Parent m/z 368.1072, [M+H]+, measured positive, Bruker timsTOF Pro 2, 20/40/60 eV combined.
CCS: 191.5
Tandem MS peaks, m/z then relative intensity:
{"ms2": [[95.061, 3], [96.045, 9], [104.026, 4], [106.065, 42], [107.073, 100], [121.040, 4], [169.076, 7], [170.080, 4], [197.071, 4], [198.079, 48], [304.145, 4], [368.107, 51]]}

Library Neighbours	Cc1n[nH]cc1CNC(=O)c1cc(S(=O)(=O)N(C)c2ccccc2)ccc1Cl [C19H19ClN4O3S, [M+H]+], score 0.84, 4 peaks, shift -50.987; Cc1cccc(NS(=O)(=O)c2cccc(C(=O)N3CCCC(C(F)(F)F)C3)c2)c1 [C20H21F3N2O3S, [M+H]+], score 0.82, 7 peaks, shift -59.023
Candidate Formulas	C27H13NO (+0.6 ppm), C19H17N3O3S (+2.3 ppm), C16H15F2N3O5 (+5.3 ppm), C15H19ClN5O2P (+9.4 ppm); 117 CHNOPSFCl formulas within 10 ppm
Formula	C19H17N3O3S
Precursor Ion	C19H18N3O3S+
Fragments	198.079 C12H10N2O+, 197.071 C12H9N2O+, 169.076 C11H9N2+, 107.073 C7H9N+, 106.065 C7H8N+
Smiles	O=C(Nc1cccnc1)c1cccc(S(=O)(=O)Nc2ccc(C)cc2)c1
